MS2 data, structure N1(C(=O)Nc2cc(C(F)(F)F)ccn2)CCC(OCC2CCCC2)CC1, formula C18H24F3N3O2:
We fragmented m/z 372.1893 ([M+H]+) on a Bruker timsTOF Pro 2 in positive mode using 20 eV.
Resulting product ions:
184.170=999 C11H22NO+
372.190=652 C18H25F3N3O2+
189.028=249 C7H4F3N2O+
84.082=134 C5H10N+
128.072=83 C6H10NO2+
272.101=82 C12H13F3N3O+
210.149=26 C12H20NO2+
CCS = 194.2
